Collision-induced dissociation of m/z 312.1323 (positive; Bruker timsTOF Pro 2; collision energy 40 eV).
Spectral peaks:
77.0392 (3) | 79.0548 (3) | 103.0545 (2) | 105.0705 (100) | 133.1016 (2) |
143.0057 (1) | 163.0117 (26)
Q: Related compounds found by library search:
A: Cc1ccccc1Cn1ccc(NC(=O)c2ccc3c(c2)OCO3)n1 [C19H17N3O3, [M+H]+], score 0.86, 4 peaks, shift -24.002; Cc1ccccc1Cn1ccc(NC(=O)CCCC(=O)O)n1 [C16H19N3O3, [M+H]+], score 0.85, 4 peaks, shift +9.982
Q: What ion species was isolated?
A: [M+H]+
Q: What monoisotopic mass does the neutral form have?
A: 311.1245
Q: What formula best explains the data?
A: C15H16F3N3O
Q: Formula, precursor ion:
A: C15H17F3N3O+
Q: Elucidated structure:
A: Cc1ccccc1CC(C)NC(=O)c1nc[nH]c1C(F)(F)F
Q: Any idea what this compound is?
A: N-[1-(2-methylphenyl)propan-2-yl]-5-(trifluoromethyl)-1H-imidazole-4-carboxamide
